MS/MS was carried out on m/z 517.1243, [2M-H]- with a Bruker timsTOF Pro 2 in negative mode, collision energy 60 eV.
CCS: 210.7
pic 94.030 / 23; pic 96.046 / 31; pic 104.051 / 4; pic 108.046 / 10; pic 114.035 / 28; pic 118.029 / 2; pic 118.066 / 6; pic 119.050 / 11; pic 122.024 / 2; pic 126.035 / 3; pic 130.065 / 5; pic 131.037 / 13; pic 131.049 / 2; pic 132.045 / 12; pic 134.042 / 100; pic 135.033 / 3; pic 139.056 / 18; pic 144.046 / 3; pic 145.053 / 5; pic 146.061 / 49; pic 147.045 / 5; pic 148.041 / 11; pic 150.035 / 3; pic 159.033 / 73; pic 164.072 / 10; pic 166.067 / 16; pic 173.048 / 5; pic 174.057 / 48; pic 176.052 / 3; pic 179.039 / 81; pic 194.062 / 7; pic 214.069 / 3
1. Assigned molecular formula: C11H11F2NO4
2. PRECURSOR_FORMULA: C22H21F4N2O8-
3. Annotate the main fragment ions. 179.039 C9H6FNO2-; 166.067 C9H9FNO-; 146.061 C9H8NO-; 134.042 C5H6F2NO-; 132.045 C8H6NO-; 108.046 C6H6NO-; 96.046 C5H6NO-; 94.030 C5H4NO-
4. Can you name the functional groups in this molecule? carboxylic acid, amide, furan
5. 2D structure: CC1(C(=O)NCc2ccc(C(=O)O)o2)CC1(F)F
